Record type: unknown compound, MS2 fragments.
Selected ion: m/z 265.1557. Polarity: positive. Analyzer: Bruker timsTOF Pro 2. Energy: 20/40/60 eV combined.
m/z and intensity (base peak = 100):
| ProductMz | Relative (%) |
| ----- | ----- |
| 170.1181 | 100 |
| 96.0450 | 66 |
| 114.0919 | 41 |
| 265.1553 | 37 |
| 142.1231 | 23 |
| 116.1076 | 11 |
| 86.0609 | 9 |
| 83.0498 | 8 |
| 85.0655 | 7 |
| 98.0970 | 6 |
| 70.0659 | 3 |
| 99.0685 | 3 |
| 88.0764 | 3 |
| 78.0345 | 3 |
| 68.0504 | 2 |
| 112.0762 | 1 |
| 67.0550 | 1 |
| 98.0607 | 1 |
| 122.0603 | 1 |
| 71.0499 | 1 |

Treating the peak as [M+H]+ leaves a neutral of 265.1557 - 1.0073 = 264.1484 Da.
Note: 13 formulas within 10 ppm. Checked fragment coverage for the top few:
C11H21FN2O4 -0.4 ppm, 70%
C14H20N2O3 +3.9 ppm, 93%
C8H21N6O2P +7.8 ppm, 59%
C11H24N2O3S -8.9 ppm, 70%
C9H18F2N6O -9.8 ppm, 58%
Given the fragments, C14H20N2O3 is the most plausible formula (+3.9 ppm; RDBE 6).
Fragments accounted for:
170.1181 C9H16NO2+, loss of C5H5NO
142.1231 C8H16NO+, loss of C6H5NO2
116.1076 C6H14NO+, loss of C8H7NO2
114.0919 C6H12NO+, loss of C8H9NO2
96.0450 C5H6NO+, loss of C9H15NO2
Putative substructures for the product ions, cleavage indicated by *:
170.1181 *C(C)C(=O)N(C)CC1CCCO1
116.1076 *N(C)CC1CCCO1
114.0919 *N(C)CC1CCCO1
96.0450 *Oc1cccnc1
Our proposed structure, CC(Oc1cccnc1)C(=O)N(C)CC1CCCO1, matches the formula C14H20N2O3.
